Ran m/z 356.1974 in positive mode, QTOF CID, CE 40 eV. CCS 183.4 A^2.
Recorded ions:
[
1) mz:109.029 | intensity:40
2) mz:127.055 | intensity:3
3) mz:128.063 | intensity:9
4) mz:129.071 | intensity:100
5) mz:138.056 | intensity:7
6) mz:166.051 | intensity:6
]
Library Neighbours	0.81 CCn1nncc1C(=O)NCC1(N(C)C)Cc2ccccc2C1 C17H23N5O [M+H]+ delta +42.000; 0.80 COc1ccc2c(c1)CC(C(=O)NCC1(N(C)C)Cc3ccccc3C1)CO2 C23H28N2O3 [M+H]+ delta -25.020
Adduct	[M+H]+
Neutral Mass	355.1896
Formula	C20H25N3O3
Precursor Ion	C20H26N3O3+
Fragments	129.071 C10H9+; 128.063 C10H8+; 109.029 C6H5O2+
Smiles	N(CC(=O)NCC1(N(C)C)Cc2ccccc2C1)C(=O)c1ccoc1C
